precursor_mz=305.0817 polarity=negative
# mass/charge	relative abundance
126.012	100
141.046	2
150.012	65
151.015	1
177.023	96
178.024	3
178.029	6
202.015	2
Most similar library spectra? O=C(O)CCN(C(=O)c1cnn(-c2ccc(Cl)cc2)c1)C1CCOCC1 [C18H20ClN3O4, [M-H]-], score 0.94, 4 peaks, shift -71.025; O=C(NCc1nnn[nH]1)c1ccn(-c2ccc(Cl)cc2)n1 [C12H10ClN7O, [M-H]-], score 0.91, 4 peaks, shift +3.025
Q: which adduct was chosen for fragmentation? [M-H]-
Exact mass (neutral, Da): 306.0884
Provide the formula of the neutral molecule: C14H15ClN4O2
Functional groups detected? amide, benzene ring, pyrazole, aryl chloride
Assigned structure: CC(=O)NCCNC(=O)c1cnn(-c2ccc(Cl)cc2)c1
Instrument: Bruker timsTOF Pro 2
Which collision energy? 40 eV
Collision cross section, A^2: 177.1
